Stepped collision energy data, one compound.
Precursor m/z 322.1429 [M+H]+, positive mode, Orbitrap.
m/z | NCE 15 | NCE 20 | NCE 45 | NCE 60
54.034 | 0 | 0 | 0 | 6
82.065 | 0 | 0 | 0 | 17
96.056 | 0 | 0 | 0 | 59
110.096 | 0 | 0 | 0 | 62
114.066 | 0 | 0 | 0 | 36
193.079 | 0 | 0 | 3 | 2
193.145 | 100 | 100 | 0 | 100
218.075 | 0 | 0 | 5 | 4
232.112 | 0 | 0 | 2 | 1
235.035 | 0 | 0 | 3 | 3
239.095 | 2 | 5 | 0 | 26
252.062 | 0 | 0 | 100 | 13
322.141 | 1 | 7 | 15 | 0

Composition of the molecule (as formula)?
C15H20ClN5O
Compound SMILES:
Cn1ncnc1CN1CCC(COc2ccncc2Cl)CC1
What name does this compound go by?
3-chloro-4-({1-[(1-methyl-1H-1,2,4-triazol-5-yl)methyl]piperidin-4-yl}methoxy)pyridine
